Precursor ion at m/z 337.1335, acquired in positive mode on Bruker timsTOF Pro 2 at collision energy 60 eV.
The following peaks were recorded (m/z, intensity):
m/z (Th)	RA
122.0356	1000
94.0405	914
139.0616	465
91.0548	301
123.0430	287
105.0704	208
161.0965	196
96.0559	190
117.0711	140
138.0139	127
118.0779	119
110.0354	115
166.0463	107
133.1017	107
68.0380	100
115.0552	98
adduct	[M+H]+
formula	C15H20N4O3S
precursor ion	C15H21N4O3S+
fragments	139.0616 C5H7N4O+, 122.0356 C5H4N3O+, 117.0711 C9H9+, 96.0559 C4H6N3+, 94.0405 C4H4N3+
rdbe	8
groups	amide; sulfonamide; benzene ring; pyrazole
name	4-(4-tert-butylbenzenesulfonamido)-1-methyl-1H-pyrazole-5-carboxamide
smiles	Cn1ncc(NS(=O)(=O)c2ccc(C(C)(C)C)cc2)c1C(N)=O
